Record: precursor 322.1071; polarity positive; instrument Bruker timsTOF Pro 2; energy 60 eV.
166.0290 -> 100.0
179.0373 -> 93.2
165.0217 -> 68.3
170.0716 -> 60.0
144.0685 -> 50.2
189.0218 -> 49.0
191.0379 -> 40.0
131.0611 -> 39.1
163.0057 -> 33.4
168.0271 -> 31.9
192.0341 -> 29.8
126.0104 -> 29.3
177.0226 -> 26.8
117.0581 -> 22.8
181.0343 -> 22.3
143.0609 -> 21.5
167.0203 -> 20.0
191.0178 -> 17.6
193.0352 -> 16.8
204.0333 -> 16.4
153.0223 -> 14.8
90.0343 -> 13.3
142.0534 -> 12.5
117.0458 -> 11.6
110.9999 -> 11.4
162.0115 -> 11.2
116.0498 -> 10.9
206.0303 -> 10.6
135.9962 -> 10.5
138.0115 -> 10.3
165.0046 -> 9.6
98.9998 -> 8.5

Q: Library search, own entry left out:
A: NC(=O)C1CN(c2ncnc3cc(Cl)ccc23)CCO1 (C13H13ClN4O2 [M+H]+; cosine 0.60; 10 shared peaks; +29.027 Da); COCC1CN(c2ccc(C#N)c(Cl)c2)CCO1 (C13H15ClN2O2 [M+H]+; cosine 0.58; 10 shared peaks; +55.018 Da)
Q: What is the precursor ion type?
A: [M+H]+
Q: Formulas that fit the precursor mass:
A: C17H17F2NOS (-0.2 ppm), C9H19ClF3N5S (-1.1 ppm), C14H16ClN5O2 (+1.8 ppm); 61 CHNOPSFCl formulas within 10 ppm
Q: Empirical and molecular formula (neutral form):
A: C14H16ClN5O2
Q: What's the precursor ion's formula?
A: C14H17ClN5O2+
Q: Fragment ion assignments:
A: 189.0218 C10H6ClN2+; 179.0373 C9H8ClN2+; 170.0716 C10H8N3+; 165.0217 C8H6ClN2+; 144.0685 C9H8N2+
Q: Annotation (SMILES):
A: n1(-c2ccc(Cl)cc2NCC(=O)NC(=O)NCC)cccn1
